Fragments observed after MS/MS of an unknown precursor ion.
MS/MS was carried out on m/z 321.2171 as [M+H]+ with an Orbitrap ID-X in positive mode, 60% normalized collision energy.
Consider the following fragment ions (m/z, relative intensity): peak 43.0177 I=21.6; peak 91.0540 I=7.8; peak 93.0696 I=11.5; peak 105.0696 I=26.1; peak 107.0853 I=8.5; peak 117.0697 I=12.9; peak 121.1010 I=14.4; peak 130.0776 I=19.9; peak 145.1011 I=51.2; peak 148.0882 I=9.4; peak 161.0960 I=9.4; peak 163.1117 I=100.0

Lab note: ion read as [M+H]+, so M = 321.2171 - 1.0073 = 320.2098 Da.
8 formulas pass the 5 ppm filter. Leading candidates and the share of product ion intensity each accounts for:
C16H30F2N2S +0.1 ppm, 12%
C18H28N2O3 -0.5 ppm, 100%
C11H28N8OS -2.7 ppm, 19%
C12H29N6O2P +2.7 ppm, 22%
C11H25FN8O2 +4.3 ppm, 29%
Assigned: C18H28N2O3; ppm error -0.5; rings + double bonds 6.
Peak-by-peak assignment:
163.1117 C11H15O+, loss of C7H14N2O2
145.1011 C11H13+, loss of C7H16N2O3
130.0776 C10H10+, loss of C8H19N2O3
105.0696 C8H9+, loss of C10H20N2O3
43.0177 C2H3O+, loss of C16H26N2O2
Proposed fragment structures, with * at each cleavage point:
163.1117 *C1CC(C)(C)Cc2oc(C)cc21
Answer: C18H28N2O3, Cc1cc2c(o1)CC(C)(C)CC2NC(=O)NC1CCC(O)CC1
